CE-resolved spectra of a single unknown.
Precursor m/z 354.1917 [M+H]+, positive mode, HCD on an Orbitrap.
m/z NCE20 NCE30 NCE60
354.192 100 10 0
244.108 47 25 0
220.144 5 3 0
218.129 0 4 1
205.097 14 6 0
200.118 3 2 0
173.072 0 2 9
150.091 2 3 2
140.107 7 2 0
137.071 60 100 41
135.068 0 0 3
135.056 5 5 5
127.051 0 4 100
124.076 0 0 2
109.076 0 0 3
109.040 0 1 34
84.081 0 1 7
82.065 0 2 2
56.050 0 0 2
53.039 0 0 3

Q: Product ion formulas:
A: 244.108 C13H14N3O2+; 137.071 C7H9N2O+; 109.040 C5H5N2O+
Q: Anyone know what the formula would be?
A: C19H23N5O2
Q: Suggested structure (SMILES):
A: CCn1nc(C)cc1C(=O)N1CCC(n2c(=O)[nH]c3ccccc32)CC1
